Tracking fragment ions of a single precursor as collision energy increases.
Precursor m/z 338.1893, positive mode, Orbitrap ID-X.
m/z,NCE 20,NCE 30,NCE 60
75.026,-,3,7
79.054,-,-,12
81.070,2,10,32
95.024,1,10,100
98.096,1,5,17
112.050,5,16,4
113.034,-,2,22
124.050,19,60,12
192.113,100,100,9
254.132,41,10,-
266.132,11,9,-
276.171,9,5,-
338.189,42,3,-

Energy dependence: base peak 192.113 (C10H14N3O+) at low CE -> 95.024 (C4H3N2O+) at high CE.
{"adduct": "[M+H]+", "fragments": "266.132 C13H20N3OS+, 254.132 C12H20N3OS+, 192.113 C10H14N3O+, 124.050 C5H6N3O+, 98.096 C6H12N+, 95.024 C4H3N2O+, 81.070 C6H9+, 79.054 C6H7+", "formula": "C17H27N3O2S", "smiles": "CCSC1CCCCN(C(=O)c2ccn(C3CCOCC3)n2)C1"}
